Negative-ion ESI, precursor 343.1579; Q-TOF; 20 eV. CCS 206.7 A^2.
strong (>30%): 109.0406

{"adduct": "[M-H]-", "neutral_mass": "344.1649", "precursor_ion": "C18H20FN4O2-", "fragments": "109.0406 C5H5N2O-", "formula": "C18H21FN4O2", "rdbe": "10", "groups": "amide; tertiary amine; benzene ring; piperidine; aryl fluoride", "smiles": "O=C(Nc1cccc(F)c1)C1CCN(Cc2noc(C3CC3)n2)CC1"}
